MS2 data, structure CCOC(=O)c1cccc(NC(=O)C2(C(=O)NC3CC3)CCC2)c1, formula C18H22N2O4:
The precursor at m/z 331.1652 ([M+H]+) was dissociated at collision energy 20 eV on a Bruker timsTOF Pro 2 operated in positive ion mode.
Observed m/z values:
peaks:
  - [110.061, 3]
  - [138.056, 100]
  - [138.093, 3]
  - [166.088, 13]
  - [200.035, 35]
  - [218.082, 3]
  - [228.067, 8]
  - [230.119, 2]
  - [246.092, 10]
  - [274.109, 37]
  - [285.125, 3]
  - [313.156, 11]
  - [331.166, 5]
Ion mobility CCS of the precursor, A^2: 187.3
